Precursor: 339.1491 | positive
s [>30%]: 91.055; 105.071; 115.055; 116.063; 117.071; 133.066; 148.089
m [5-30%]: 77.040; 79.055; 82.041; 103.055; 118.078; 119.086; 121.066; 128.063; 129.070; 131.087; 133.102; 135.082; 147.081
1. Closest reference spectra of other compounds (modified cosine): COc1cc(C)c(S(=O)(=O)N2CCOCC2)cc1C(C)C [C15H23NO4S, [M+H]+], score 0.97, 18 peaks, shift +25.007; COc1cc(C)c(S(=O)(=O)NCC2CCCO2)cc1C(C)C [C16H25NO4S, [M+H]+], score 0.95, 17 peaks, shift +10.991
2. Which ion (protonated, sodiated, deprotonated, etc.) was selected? [M+H]+
3. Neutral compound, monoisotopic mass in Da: 338.1413
4. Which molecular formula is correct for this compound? C15H22N4O3S
5. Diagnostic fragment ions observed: 91.055 = benzyl/tropylium; 77.040 = phenyl
6. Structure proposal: COc1cc(C)c(S(=O)(=O)N(C)Cc2nnc[nH]2)cc1C(C)C
7. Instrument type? Bruker timsTOF Pro 2
8. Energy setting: 60 eV
9. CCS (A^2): 185.9
